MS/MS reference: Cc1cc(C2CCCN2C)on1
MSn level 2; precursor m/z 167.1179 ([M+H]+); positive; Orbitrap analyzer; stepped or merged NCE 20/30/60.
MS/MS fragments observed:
[41.039,6] = C3H5+
[42.034,9] = C2H4N+
[44.049,13] = C2H6N+
[53.038,10] = C4H5+
[54.034,4] = C3H4N+
[55.018,5]
[65.038,10] = C5H5+
[67.054,33] = C5H7+
[70.065,6] = C4H8N+
[79.054,4]
[82.029,40] = C4H4NO+
[82.065,5] = C5H8N+
[84.081,93] = C5H10N+
[93.057,4] = C6H7N+
[95.049,11] = C6H7O+
[108.081,9] = C7H10N+
[110.060,6] = C6H8NO+
[124.076,9] = C7H10NO+
[167.118,100] = C9H15N2O+
